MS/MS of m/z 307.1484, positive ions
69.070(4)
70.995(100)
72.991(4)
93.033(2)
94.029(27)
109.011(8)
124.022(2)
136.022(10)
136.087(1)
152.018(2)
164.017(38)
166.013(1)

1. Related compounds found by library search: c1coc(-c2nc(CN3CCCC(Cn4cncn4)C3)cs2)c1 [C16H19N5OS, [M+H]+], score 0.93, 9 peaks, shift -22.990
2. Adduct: [M+H]+
3. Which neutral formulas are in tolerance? C21H19FO (-2.8 ppm), C16H22N2O2S (+3.0 ppm), C10H22ClF3N4O (-7.5 ppm), C18H23ClO2 (+8.1 ppm); 33 CHNOPSFCl formulas within 10 ppm
4. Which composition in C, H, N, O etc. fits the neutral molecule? C16H22N2O2S
5. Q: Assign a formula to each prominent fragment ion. 164.017 C8H6NOS+, 136.022 C7H6NS+, 69.070 C5H9+
6. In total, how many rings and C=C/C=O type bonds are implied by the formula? 7
7. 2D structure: COCCN(Cc1csc(-c2ccco2)n1)C(C)C1CC1
8. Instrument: Bruker timsTOF Pro 2
9. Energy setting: 60 eV
10. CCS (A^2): 167.4
